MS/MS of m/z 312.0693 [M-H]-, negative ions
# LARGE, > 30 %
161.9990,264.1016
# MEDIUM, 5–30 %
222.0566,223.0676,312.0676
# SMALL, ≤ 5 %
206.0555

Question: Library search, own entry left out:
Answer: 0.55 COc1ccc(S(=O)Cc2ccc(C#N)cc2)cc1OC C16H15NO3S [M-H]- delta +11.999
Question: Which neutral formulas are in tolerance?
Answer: C12H22Cl2NO2P (+0.2 ppm), C17H15NO3S (-2.2 ppm), C10H9F2N7O3 (+9.8 ppm); 54 CHNOPSFCl formulas within 10 ppm
Question: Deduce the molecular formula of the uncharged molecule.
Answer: C17H15NO3S
Question: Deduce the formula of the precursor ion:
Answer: C17H14NO3S-
Question: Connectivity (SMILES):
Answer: N#Cc1ccc(CS(=O)c2ccc3c(c2)OCCCO3)cc1
Question: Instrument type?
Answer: Bruker timsTOF Pro 2
Question: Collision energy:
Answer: 20 eV
Question: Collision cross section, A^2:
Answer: 175.8
